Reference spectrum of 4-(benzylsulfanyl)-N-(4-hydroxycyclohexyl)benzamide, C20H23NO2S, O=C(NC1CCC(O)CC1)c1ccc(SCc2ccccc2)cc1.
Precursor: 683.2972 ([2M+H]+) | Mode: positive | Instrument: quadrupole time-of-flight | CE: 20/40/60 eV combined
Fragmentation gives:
Tall: [342.1524 [C20H24NO2S+]]
Medium: [244.0774 227.0539 [C14H11OS+]]
Short: [91.0542 [C7H7+] 81.0703 [C6H9+] 227.0504]
Ion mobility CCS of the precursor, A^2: 266.8
